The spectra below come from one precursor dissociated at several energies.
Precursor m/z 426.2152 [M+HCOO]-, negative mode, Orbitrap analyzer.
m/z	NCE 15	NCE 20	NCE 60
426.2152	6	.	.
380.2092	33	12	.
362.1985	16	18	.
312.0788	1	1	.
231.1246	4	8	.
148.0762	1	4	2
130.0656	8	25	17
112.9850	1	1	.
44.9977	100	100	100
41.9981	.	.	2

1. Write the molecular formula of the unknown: C21H27N5O2
2. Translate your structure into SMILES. CN1CCN(c2ccc(CNC(=O)NC3c4ccccc4CC3O)cn2)CC1
